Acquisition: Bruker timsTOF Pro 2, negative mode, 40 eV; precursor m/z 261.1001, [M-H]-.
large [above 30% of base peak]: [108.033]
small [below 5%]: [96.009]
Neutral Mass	262.1066
Candidate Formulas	C9H15FN4O4 (-1.4 ppm), C12H14N4O3 (+3.0 ppm), C7H14F4N4O2 (+8.0 ppm); 17 CHNOPSFCl formulas within 10 ppm
Formula	C12H14N4O3
Fragments	108.033 C5H4N2O-
Rdbe	8
Smiles	COc1ccc(NC(=O)NCc2cc(C)no2)cn1
Name	1-(6-methoxypyridin-3-yl)-3-[(3-methyl-1,2-oxazol-5-yl)methyl]urea
